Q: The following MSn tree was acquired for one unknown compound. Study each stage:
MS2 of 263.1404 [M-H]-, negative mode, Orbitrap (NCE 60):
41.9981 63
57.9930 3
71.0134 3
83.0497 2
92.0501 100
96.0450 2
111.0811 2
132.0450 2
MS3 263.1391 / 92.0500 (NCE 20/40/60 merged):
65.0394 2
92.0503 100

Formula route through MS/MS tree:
C14H19N2O3-, minus C8H13NO3 gives C6H6N-
Proposed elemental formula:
C14H20N2O3
State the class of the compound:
Benzenoids / Benzene and substituted derivatives
Anyone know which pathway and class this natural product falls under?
Amino acids and Peptides; Small peptides
Putative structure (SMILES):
C(CCCCCC(=O)Nc1ccccc1)C(=O)NO
Name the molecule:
Vorinostat
Natural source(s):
Humicola fuscoatra
